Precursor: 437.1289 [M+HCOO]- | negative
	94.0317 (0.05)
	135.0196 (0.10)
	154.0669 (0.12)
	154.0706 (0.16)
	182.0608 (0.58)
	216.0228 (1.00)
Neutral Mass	392.1292
Candidate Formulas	C18H18F2N4O4 (+2.8 ppm), C23H21ClN2O2 (+3.9 ppm), C14H17FN10OS (+3.9 ppm), C21H17FN4O3 (+5.7 ppm), C20H22ClF5 (-5.9 ppm); 153 CHNOPSFCl formulas within 10 ppm
Formula	C23H21ClN2O2
Precursor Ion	C24H22ClN2O4-
Smiles	O=C(NCC1(c2ccccc2)CC1)c1ccc(=O)n(Cc2ccccc2Cl)c1
Name	1-[(2-chlorophenyl)methyl]-6-oxo-N-[(1-phenylcyclopropyl)methyl]-1,6-dihydropyridine-3-carboxamide
Instrument	Bruker timsTOF Pro 2
Collision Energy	60 eV
Ccs	204.4
